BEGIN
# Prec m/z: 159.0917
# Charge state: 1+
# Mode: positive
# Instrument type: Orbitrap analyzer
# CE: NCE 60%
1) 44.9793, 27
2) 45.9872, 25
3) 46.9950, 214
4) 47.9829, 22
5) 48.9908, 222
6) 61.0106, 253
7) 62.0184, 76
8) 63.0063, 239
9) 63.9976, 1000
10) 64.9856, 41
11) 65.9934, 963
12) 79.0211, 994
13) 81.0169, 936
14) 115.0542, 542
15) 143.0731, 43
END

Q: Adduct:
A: [M+H]+
Q: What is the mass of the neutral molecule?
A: 158.0844
Q: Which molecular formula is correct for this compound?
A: C10H10N2
